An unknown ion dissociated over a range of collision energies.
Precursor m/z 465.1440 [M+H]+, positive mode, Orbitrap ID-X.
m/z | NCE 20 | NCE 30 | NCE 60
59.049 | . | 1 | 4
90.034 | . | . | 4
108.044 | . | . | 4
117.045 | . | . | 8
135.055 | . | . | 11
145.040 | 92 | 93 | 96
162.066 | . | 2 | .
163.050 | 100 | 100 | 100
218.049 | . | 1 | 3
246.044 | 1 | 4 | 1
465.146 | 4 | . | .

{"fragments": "163.050 C8H7N2O2+; 145.040 C8H5N2O+; 135.055 C7H7N2O+", "formula": "C23H21ClN6O3", "name": "THPP-1", "smiles": "COCCOc1nc(-c2ccc(Cl)nc2)nc2c1CN(C(=O)c1ncn3ccccc13)CC2"}
